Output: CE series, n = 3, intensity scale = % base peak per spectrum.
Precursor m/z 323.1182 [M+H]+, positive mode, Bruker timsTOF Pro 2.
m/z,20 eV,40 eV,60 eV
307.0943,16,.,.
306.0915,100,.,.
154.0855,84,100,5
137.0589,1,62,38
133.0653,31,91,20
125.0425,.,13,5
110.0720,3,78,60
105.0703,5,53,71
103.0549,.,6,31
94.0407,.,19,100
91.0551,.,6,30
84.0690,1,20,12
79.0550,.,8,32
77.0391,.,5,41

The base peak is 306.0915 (C14H16N3O3S+) when the collision energy is low and 94.0407 (C4H4N3+) when it is high.
- What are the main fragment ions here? 306.0915 C14H16N3O3S+, 125.0425 C7H9S+, 110.0720 C5H8N3+, 105.0703 C8H9+, 103.0549 C8H7+, 94.0407 C4H4N3+, 91.0551 C7H7+, 77.0391 C6H5+
- State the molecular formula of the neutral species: C14H18N4O3S
- Structure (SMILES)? CCn1cc(NS(=O)(=O)c2ccc(C)cc2C)c(C(N)=O)n1
